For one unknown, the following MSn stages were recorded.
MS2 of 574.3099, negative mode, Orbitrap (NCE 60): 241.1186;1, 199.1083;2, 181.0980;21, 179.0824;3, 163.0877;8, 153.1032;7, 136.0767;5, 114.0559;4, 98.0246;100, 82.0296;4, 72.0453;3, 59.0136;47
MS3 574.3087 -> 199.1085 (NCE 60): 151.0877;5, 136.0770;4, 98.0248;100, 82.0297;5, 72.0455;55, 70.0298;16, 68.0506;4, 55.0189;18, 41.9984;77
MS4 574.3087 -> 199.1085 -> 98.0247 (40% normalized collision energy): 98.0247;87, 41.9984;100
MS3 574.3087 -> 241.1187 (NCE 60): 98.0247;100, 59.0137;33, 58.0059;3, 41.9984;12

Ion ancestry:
C25H44N5O10- -(C16H29N3O7)-> C9H15N2O3- -(C5H11NO)-> C4H4NO2-
C25H44N5O10- -(C14H27N3O6)-> C11H17N2O4-
{"adduct": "[M-H]-", "formula": "C25H45N5O10", "name": "MFO-1", "smiles": "CC(=O)N(O)CCCCCNC(=O)CCC(=O)N(O)CCCCCNC(=O)CCC(=O)N(O)CCCCC(=O)O"}
